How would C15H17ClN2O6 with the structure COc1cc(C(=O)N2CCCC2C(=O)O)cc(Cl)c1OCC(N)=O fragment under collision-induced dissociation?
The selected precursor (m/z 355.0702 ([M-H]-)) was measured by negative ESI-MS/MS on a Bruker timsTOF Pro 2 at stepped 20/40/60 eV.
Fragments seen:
strong (>30%): 355.0694
medium (5-30%): 202.0747 203.0586 218.0804 238.0515 239.0355 251.0593 252.0430 253.0745 254.0584 275.1036 311.0796
CCS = 178.6
